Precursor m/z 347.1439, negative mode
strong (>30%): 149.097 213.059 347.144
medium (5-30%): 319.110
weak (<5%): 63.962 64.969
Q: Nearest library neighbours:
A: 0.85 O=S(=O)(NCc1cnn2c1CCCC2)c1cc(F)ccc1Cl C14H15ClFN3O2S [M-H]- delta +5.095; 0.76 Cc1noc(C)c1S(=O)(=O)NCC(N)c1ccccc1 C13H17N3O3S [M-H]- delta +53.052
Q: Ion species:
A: [M-H]-
Q: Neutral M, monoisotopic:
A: 348.1508
Q: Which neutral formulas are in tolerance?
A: C18H24N2O3S (+1.2 ppm), C12H25N6O2PS (+4.1 ppm), C18H27ClF2S (+6.2 ppm); 67 CHNOPSFCl formulas within 10 ppm
Q: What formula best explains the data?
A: C18H24N2O3S
Q: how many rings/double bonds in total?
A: 8
Q: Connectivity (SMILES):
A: CC(C)c1cc(S(=O)(=O)NCc2cccnc2)c(OCC)cc1C
Q: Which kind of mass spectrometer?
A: Bruker timsTOF Pro 2
Q: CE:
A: stepped 20/40/60 eV
Q: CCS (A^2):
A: 186.3
